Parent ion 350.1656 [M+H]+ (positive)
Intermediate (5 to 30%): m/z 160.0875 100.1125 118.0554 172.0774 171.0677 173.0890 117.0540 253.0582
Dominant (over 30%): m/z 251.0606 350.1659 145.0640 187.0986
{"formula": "C16H23N5O2S", "fragments": "251.0606 C10H11N4O2S+; 187.0986 C10H11N4+; 160.0875 C9H10N3+; 118.0554 C4H10N2S+; 100.1125 C6H14N+", "groups": "sulfonamide, benzene ring", "smiles": "CC(NS(=O)(=O)N1CCCCCC1)c1ccc(-n2cncn2)cc1", "instrument": "Bruker timsTOF Pro 2", "collision_energy": "20/40/60 eV combined", "ccs": "195.4"}
